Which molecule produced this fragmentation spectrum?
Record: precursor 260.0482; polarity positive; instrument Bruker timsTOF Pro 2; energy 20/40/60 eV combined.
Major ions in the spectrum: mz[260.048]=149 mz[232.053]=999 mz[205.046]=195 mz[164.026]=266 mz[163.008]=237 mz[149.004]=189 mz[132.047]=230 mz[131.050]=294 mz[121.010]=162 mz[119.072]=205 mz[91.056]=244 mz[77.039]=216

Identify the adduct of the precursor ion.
[M+H]+
Molecular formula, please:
C12H9N3O2S
SMILES:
COc1ccccc1C=c1sc2ncnn2c1=O
